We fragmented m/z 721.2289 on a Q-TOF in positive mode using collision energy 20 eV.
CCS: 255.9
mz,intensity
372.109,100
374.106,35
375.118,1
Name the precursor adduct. [2M+Na]+. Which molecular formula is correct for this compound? C17H20ClN3O3.
